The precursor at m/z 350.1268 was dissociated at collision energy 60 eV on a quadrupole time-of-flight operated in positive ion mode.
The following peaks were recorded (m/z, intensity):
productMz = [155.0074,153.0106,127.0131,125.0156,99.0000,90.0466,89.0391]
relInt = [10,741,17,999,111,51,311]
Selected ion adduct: [M+H]+. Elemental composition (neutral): C17H20ClN3O3. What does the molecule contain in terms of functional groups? amide, benzene ring, morpholine, aryl chloride. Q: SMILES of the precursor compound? Cc1ccc(C(=O)N2CCOC(c3nnc(C(C)C)o3)C2)c(Cl)c1.
